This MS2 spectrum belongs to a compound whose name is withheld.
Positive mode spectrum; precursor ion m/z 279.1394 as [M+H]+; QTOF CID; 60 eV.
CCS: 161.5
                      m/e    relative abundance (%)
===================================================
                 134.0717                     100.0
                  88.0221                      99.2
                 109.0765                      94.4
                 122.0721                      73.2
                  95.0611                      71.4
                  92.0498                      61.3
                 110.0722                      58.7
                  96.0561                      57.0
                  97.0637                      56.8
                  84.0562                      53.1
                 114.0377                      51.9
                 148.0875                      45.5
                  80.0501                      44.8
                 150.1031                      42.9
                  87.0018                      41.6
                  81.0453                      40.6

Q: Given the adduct [M+H]+, what is the neutral mass? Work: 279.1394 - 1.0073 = 278.1321 Da.
Searched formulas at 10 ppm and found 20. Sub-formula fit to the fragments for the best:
C9H19FN6OS -1.4 ppm, 85%
C12H18N6S +2.7 ppm, 100%
C14H16F2N4 -7.8 ppm, 81%
C14H19ClN4 +8.3 ppm, 81%
C12H18N6S is favoured by the fragmentation data (+2.7 ppm; RDBE 7).
Subformula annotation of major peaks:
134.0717 C7H8N3+, loss of C5H11N3S
122.0721 C6H8N3+, loss of C6H11N3S
110.0722 C5H8N3+, loss of C7H11N3S
109.0765 C6H9N2+, loss of C6H10N4S
95.0611 C5H7N2+, loss of C7H12N4S
All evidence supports C12H18N6S with the connectivity N1(c2nc(CC)ns2)CCCCC1c1n[nH]c(C)n1.
Spatial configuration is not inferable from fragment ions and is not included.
